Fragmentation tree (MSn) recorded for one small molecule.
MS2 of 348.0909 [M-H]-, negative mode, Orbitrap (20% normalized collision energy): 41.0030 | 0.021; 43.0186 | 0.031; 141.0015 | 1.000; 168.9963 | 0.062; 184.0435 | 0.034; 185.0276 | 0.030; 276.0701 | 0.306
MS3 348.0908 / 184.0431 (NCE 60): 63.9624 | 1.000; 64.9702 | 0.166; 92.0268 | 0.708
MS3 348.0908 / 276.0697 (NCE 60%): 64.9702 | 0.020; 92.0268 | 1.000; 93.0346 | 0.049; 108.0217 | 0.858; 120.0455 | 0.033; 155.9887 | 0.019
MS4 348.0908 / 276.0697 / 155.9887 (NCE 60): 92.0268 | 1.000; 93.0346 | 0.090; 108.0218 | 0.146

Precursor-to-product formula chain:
C17H18NO5S-, minus C9H8O3 gives C8H10NO2S-
C17H18NO5S-, minus C3H4O2 gives C14H14NO3S-, minus C8H10N gives C6H4O3S-
Q: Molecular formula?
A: C17H19NO5S
Q: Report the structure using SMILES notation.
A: CCOc1ccc(S(=O)(=O)N(C)Cc2ccccc2)cc1C(=O)O
